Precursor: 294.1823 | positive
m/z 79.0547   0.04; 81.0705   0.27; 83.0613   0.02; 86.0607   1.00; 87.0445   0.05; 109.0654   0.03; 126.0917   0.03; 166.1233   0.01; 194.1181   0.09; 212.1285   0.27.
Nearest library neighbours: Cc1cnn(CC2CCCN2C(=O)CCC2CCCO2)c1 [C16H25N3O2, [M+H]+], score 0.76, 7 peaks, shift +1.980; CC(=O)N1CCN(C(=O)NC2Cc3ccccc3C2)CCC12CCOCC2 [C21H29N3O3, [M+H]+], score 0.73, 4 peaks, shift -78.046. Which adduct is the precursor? [M+H]+. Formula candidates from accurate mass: C14H28ClNO3 (-2.6 ppm), C15H23N3O3 (+3.7 ppm), C15H23F4N (-5.6 ppm), C9H24N7O2P (+7.2 ppm), C12H27N3O3S (-7.8 ppm); 14 CHNOPSFCl formulas within 10 ppm. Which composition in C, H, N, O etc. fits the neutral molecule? C15H23N3O3. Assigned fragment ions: 212.1285 C11H18NO3+, 194.1181 C11H16NO2+, 109.0654 C7H9O+, 87.0445 C4H7O2+, 86.0607 C4H8NO+, 81.0705 C6H9+, 79.0547 C6H7+. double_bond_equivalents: 6. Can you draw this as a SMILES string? Cc1nccn1CCCC(=O)NC1CCC(C(=O)O)CC1. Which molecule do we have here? 4-[4-(2-methyl-1H-imidazol-1-yl)butanamido]cyclohexane-1-carboxylic acid. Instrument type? Bruker timsTOF Pro 2. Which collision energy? 40 eV.
